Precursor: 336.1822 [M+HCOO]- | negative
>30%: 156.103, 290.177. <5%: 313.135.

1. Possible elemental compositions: C10H25N7OS (-0.5 ppm), C17H25NO3 (+1.9 ppm), C15H27F2NS (+2.6 ppm), C10H22FN7O2 (+7.2 ppm), C14H29NO3S (-9.7 ppm); 9 CHNOPSFCl formulas within 10 ppm
2. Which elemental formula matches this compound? C17H25NO3
3. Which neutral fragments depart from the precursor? CH2O2 (formic acid from the adduct) to 290.177
4. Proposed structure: CC(C(=O)NC(CO)Cc1ccccc1)C1CCOCC1
5. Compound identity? N-(1-hydroxy-3-phenylpropan-2-yl)-2-(oxan-4-yl)propanamide
6. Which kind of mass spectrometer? Bruker timsTOF Pro 2
7. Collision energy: stepped 20/40 eV
8. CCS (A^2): 182.8
